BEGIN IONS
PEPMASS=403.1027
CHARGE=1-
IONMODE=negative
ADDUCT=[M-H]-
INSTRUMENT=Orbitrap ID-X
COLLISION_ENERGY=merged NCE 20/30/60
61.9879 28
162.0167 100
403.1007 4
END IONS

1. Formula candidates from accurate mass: C19H15F3N4O3 (+0.9 ppm), C20H20O9 (-1.9 ppm), C18H20ClF3N2O3 (-3.7 ppm); 102 CHNOPSFCl formulas within 5 ppm
2. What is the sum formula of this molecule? C19H15F3N4O3
3. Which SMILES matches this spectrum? O=C(Cn1cnc2ccccc2c1=O)N1CC(Oc2ccnc(C(F)(F)F)c2)C1
